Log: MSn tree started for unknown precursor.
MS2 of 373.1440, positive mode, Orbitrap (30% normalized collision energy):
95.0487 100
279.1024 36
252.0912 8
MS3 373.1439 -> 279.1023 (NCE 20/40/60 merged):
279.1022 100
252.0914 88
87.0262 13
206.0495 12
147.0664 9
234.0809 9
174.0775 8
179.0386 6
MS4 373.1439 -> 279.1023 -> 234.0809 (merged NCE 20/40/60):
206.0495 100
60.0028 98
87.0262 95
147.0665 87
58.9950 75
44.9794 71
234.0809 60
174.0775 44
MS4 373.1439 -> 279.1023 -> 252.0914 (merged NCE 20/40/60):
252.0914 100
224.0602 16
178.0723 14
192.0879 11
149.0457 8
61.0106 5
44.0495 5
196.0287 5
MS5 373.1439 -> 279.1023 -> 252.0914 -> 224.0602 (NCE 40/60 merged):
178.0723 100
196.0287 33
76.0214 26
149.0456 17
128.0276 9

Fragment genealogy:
C17H21N6O2S+ -(C6H6O)-> C11H15N6OS+ -(CH3NO)-> C10H12N5S+
C17H21N6O2S+ -(C6H6O)-> C11H15N6OS+ -(CHN)-> C10H14N5OS+ -(C2H4)-> C8H10N5OS+
Adduct: [M+H]+
Formula: C17H20N6O2S
Smiles: c1cc(C)oc1CNC(=O)c1nc(N2CCSCC2)c2cnn(C)c2n1
Name: 1-METHYL-N-[(5-METHYLFURAN-2-YL)METHYL]-4-(THIOMORPHOLIN-4-YL)-1H-PYRAZOLO[3,4-D]PYRIMIDINE-6-CARBOXAMIDE
